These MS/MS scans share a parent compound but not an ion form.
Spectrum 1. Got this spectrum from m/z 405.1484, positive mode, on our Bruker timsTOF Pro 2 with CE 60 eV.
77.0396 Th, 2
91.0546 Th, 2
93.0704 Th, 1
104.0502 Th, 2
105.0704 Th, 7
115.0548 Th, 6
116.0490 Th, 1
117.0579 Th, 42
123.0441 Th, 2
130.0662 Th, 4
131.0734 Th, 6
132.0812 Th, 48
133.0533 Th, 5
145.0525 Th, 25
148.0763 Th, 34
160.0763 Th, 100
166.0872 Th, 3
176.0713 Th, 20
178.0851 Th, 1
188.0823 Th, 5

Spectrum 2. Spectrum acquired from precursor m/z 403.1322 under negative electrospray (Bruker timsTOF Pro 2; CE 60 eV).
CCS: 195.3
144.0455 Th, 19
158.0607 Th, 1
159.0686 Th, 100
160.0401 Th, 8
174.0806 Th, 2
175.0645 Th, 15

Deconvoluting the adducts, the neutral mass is 404.1411 from 405.1484 as [M+H]+; 404.1395 from 403.1322 as [M-H]-.
1. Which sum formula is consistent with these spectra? C20H24N2O5S
2. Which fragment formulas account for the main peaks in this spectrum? from the [M+H]+ precursor, 160.0763 C10H10NO+; 148.0763 C9H10NO+; 145.0525 C9H7NO+; 132.0812 C9H10N+; 117.0579 C8H7N+
3. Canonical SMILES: CCc1ccc(C2COCCN2S(=O)(=O)c2ccc3c(c2)C(C)(C)C(=O)N3)o1
4. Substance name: 5-{[3-(5-ethylfuran-2-yl)morpholin-4-yl]sulfonyl}-3,3-dimethyl-2,3-dihydro-1H-indol-2-one
